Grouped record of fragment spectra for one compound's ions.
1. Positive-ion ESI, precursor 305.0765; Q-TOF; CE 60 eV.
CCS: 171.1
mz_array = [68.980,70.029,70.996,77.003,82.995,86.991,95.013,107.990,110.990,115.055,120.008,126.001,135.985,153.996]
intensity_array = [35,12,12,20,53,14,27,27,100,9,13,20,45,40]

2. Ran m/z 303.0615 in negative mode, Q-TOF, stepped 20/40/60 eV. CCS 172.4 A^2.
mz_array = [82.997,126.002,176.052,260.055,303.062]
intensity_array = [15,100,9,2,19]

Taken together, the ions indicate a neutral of 304.0692 from 305.0765 as [M+H]+, 304.0688 from 303.0615 as [M-H]-.
formula	C15H13FN2O2S
fragments	from the [M+H]+ precursor, 153.996 C6H4NO2S+, 135.985 C6H2NOS+, 110.990 C5H3OS+, 107.990 C5H2NS+, 82.995 C4H3S+
smiles	NC(=O)c1csc(C(=O)NC2(c3cccc(F)c3)CC2)c1
name	N2-[1-(3-fluorophenyl)cyclopropyl]thiophene-2,4-dicarboxamide
